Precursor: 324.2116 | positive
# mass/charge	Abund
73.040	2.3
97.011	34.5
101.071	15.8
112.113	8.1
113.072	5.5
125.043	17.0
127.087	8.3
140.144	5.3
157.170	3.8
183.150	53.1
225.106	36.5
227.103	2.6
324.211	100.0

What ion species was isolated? [M+H]+
Q: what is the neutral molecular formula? C17H29N3OS
Candidate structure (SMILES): CC(Cc1ccsc1)NC(=O)NCCCN1CCCCC1C
MS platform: Bruker timsTOF Pro 2
Which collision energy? 20/40/60 eV combined
Collision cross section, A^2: 175.4
